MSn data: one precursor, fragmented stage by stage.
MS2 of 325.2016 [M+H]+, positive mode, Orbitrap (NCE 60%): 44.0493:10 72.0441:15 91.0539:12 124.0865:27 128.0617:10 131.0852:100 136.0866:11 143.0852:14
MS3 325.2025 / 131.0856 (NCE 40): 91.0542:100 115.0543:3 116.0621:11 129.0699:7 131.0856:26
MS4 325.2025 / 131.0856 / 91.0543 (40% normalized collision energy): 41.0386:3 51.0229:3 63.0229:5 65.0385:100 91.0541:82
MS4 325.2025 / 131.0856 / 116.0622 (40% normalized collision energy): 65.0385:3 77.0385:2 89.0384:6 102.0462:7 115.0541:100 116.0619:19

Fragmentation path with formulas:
C19H25N4O+, minus C9H14N4O gives C10H11+, minus C3H4 gives C7H7+
C19H25N4O+, minus C9H14N4O gives C10H11+, minus CH3 gives C9H8+
Q: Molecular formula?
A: C19H24N4O
Q: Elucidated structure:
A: c1ccc2c(c1)CCCC2N(C)C(=O)Cn1nnc2c1CCCC2
